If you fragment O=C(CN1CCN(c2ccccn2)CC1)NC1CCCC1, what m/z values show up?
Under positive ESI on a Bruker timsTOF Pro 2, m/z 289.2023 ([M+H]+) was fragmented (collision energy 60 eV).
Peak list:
picco 72.0443 int. 3,
picco 77.0384 int. 2,
picco 78.0340 int. 100,
picco 80.0498 int. 5,
picco 82.0655 int. 8,
picco 94.0655 int. 12,
picco 95.0609 int. 11,
picco 104.0496 int. 5,
picco 105.0446 int. 6,
picco 107.0604 int. 6,
picco 118.0655 int. 3,
picco 119.0608 int. 21,
picco 121.0764 int. 99,
picco 130.0654 int. 2,
picco 131.0605 int. 10,
picco 132.0684 int. 19,
picco 133.0763 int. 5,
picco 145.0768 int. 5,
picco 146.0740 int. 2,
picco 147.0922 int. 62
